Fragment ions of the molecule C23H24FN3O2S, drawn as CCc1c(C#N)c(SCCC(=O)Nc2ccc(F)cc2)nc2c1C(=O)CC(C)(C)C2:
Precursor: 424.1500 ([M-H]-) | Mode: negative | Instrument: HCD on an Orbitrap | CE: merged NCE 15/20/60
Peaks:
strong (>30%): 259.0911
medium (5-30%): 243.0598 217.0804
weak (<5%): 57.9751 177.0485
